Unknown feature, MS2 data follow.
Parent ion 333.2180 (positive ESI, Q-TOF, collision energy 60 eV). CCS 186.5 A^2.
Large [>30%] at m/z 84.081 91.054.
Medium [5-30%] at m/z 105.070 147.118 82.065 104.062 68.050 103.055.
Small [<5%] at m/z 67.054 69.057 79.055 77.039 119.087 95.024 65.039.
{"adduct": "[M+H]+", "precursor_ion": "C19H29N2O3+", "diagnostic_ions": "91.054 = benzyl/tropylium, 77.039 = phenyl", "formula": "C19H28N2O3", "smiles": "OC(=O)CNC1(C)CCN(C(=O)Cc2ccc(CCCC)cc2)C1"}
